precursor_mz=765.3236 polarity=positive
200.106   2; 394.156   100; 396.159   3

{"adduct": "[2M+Na]+", "neutral_mass": "371.1667", "formula": "C20H25N3O2S", "instrument": "Bruker timsTOF Pro 2", "collision_energy": "60 eV", "ccs": "268.6"}
